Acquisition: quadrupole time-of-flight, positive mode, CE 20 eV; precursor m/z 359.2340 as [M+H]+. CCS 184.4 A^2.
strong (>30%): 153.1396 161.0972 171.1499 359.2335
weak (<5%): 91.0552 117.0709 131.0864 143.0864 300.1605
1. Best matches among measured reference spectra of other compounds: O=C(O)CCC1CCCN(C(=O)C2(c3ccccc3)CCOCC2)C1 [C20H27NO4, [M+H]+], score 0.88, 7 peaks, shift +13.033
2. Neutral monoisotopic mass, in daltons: 358.2256
3. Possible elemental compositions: C21H30N2O3 (+3.0 ppm), C17H34F3O2P (+5.2 ppm), C16H31ClN6O (+5.4 ppm), C14H27FN8O2 (+7.3 ppm), C26H30O (-8.2 ppm); 28 CHNOPSFCl formulas within 10 ppm
4. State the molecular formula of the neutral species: C21H30N2O3
5. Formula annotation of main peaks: 300.1605 C18H22NO3+, 171.1499 C9H19N2O+, 161.0972 C11H13O+, 153.1396 C9H17N2+, 143.0864 C11H11+
6. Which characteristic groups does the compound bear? amide, benzene ring, piperidine
7. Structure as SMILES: CCCNC(=O)C1CCCN(C(=O)C2(c3ccccc3)CCOCC2)C1
